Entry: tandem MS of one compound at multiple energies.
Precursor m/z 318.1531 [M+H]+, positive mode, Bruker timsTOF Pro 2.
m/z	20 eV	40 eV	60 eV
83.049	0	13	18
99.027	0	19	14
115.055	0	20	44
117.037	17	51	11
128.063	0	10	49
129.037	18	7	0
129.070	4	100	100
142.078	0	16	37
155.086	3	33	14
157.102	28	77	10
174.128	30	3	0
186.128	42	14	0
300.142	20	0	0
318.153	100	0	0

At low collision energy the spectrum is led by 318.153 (C18H24NO2S+); at high energy, 129.070 (C10H9+) takes over.
Fragments: 300.142 C18H22NOS+; 186.128 C13H16N+; 174.128 C12H16N+; 157.102 C12H13+; 155.086 C12H11+; 142.078 C11H10+; 129.070 C10H9+; 129.037 C6H9OS+
Formula: C18H23NO2S
Name: N-({1H,1aH,2H,3H,7bH-cyclopropa[a]naphthalen-1-yl}methyl)-4-hydroxythiane-4-carboxamide
Smiles: O=C(NCC1C2CCc3ccccc3C21)C1(O)CCSCC1
